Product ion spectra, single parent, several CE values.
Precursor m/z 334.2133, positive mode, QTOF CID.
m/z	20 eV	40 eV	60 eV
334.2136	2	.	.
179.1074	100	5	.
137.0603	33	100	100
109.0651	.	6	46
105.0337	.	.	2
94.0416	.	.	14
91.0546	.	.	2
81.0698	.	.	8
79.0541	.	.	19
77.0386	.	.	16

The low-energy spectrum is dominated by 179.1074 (C11H15O2+), the high-energy spectrum by 137.0603 (C8H9O2+).
Precursor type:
[M+H]+
Which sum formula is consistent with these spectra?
C18H27N3O3
Propose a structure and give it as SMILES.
COc1ccc(CN2CCC3C(C2)NC(=O)N3C)c(OC(C)C)c1
